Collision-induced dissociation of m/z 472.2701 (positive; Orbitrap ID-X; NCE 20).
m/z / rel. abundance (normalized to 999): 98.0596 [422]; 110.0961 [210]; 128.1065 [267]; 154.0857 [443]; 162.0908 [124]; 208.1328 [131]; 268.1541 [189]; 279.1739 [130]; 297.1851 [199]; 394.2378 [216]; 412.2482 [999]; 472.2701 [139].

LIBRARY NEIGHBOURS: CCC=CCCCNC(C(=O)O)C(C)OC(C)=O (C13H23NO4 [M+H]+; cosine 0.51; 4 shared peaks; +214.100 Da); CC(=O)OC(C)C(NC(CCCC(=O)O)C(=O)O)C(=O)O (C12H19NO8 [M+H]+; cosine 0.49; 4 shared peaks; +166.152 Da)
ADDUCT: [M+H-2H2O]+
FORMULA: C27H41NO8
PRECURSOR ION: C27H38NO6+
FRAGMENTS: 412.2482 C25H34NO4+; 394.2378 C25H32NO3+; 154.0857 C8H12NO2+; 128.1065 C7H14NO+; 98.0596 C5H8NO+
NEUTRAL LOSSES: C2H4O2 (acetic acid) to 412.2482
CLASS: Lipids and lipid-like molecules > Fatty Acyls
NP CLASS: Fatty acids; Fatty amides; N-acyl amines
SMILES: CC(=O)OC(C)C=CC(=O)NC1CC(C)C(CC=C(C)C=CC2OC(C)(O)CC3(CO3)C2O)OC1C
REPORTED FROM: Burkholderia thailandensis
